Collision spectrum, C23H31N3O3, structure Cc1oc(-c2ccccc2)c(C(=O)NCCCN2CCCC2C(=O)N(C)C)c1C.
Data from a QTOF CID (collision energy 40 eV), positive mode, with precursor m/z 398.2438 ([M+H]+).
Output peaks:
High [over 30%]: 199.076 [C13H11O2+]; 256.134 [C16H18NO2+] | Mid [5 to 30%]: 84.081 [C5H10N+] | Low [up to 5%]: 325.191 [C20H25N2O2+]
CCS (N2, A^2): 201.0
